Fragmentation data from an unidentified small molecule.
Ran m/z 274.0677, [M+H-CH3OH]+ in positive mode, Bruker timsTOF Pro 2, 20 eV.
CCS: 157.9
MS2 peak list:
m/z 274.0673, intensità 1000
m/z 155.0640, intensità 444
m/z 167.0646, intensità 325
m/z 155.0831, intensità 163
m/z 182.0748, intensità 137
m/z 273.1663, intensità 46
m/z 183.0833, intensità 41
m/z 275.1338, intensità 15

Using [M+H-CH3OH]+, the arithmetic 274.0677 + 31.0189 gives 305.0866 Da for M.
Candidates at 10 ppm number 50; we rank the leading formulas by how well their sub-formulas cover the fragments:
C11H19N3O3S2 -0.5 ppm, 95%
C7H15F3N5O3P +0.6 ppm, 95%
C8H17F2N3O5S +3.1 ppm, 95%
Equal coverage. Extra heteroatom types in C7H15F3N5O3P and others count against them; C11H19N3O3S2 stands (-0.5 ppm, RDBE 4).
Fragment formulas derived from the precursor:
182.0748 C8H12N3S+, loss of C2H4O2S
167.0646 C8H11N2S+, loss of C2H5NO2S
155.0640 C7H11N2S+, loss of C3H5NO2S
Structure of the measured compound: 5-(2-methoxyethanesulfonyl)-N,N-dimethyl-4H,5H,6H,7H-[1,3]thiazolo[5,4-c]pyridin-2-amine, C11H19N3O3S2, COCCS(=O)(=O)N1CCc2nc(N(C)C)sc2C1.
